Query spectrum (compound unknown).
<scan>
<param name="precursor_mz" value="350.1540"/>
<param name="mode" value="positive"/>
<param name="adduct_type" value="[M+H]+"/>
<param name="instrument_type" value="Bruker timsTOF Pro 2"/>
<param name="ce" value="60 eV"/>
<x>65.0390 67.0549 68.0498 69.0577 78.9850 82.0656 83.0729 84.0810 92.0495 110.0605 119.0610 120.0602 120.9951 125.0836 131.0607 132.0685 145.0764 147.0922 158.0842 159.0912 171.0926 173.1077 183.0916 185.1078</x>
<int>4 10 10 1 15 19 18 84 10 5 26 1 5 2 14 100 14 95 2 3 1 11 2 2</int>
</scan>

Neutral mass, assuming [M+H]+: 350.1540 - 1.0073 = 349.1467 Da.
Q: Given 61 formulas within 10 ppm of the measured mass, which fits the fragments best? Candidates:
C17H23N3O3S +2.0 ppm, 100%
C15H28NO4PS -2.7 ppm, 99%
C16H28ClNO3S -3.2 ppm, 99%
C13H22F2N5O2P -3.4 ppm, 99%
C11H24N7O2PS +5.0 ppm, 100%
Equal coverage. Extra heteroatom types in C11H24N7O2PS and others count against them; C17H23N3O3S stands (+2.0 ppm, RDBE 8).
Peak-by-peak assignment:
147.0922 C9H11N2+, loss of C8H13NO3S
145.0764 C9H9N2+, loss of C8H15NO3S
132.0685 C8H8N2+, loss of C9H16NO3S
131.0607 C8H7N2+, loss of C9H17NO3S
119.0610 C7H7N2+, loss of C10H17NO3S
84.0810 C5H10N+, loss of C12H14N2O3S; tetrahydropyridinium (piperidine type)
83.0729 C5H9N+, loss of C12H15N2O3S
82.0656 C5H8N+, loss of C12H16N2O3S
78.9850 CH3O2S+, loss of C16H21N3O
Match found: C17H23N3O3S / CCc1nc2ccccc2n1C1CCN(C(=O)CS(C)(=O)=O)CC1
